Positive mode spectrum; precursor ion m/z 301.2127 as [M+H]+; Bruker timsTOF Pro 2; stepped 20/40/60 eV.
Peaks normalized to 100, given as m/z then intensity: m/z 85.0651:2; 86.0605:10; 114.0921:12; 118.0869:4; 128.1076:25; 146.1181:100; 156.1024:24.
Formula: C15H28N2O4
Smiles: COCCC1COCCN1C(=O)C(C)NC(=O)C(C)(C)C
Name: N-{1-[3-(2-methoxyethyl)morpholin-4-yl]-1-oxopropan-2-yl}-2,2-dimethylpropanamide
